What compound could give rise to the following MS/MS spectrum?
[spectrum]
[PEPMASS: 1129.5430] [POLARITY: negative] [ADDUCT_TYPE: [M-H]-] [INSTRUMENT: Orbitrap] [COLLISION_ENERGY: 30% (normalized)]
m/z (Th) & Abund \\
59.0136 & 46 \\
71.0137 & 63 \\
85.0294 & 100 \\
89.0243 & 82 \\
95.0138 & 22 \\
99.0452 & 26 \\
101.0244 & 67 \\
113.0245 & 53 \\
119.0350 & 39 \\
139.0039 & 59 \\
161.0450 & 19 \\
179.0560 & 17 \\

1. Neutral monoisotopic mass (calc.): 1130.5509
2. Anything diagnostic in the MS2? 113.0245 = hexuronic-acid or hexose ring fragment, 59.0136 = acetate or sugar cross-ring ion
3. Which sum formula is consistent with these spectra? C55H86O24
4. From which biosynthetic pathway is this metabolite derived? Terpenoids; Triterpenoids
5. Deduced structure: CC=C(C)C(=O)OC1C(O)C2(COC(C)=O)C(O)CC3(C)C(=CCC4C5(C)CCC(OC6OC(C(=O)O)C(OC7OC(CO)C(O)C(O)C7O)C(O)C6OC6OC(CO)C(O)C(O)C6O)C(C)(CO)C5CCC43C)C2CC1(C)C
